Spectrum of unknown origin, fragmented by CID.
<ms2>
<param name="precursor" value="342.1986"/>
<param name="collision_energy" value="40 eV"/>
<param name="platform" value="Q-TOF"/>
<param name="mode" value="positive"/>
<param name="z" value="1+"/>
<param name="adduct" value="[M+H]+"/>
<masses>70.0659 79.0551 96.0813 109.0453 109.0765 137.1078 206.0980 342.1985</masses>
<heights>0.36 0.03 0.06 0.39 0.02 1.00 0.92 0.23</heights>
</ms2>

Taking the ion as [M+H]+, the neutral mass is 342.1986 - 1.0073 = 341.1913 Da.
Of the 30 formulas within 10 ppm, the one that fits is C20H24FN3O (+2.9 ppm, RDBE 10).
Fragments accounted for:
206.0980 C12H13FNO+, loss of C8H12N2
137.1078 C8H13N2+, loss of C12H12FNO
109.0453 C7H6F+, loss of C13H19N3O; fluorobenzyl
96.0813 C6H10N+, loss of C14H15FN2O
70.0659 C4H8N+, loss of C16H17FN2O; pyrrolinium (proline/pyrrolidine immonium)
Structural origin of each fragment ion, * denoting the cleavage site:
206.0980 *C1CCN(C(=O)Cc2ccc(F)cc2)C1
137.1078 *n1c(C)nc2c1CCCC2
109.0453 *Cc1ccc(F)cc1
70.0659 *C1CCN(*)C1
The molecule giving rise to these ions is O=C(Cc1ccc(F)cc1)N1CCC(n2c(C)nc3c2CCCC3)C1 (C20H24FN3O).
